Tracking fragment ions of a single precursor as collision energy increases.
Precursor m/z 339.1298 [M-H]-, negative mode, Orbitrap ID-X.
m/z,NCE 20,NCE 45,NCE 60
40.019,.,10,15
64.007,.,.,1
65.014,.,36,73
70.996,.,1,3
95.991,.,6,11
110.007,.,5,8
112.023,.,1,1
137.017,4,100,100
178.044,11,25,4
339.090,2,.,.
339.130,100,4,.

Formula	C18H20N4OS
Smiles	Cc1nc(C)c(-c2cc(C(=O)NCCCc3ccccc3)n[nH]2)s1
